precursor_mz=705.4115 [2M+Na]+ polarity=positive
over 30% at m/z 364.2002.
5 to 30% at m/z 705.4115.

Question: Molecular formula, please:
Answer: C20H27N3O2
Question: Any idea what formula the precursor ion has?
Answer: C40H54N6NaO4+
Question: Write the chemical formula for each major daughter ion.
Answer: 364.2002 C20H27N3NaO2+
Question: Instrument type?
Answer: Bruker timsTOF Pro 2
Question: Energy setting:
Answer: 20 eV
Question: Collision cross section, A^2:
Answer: 276.4
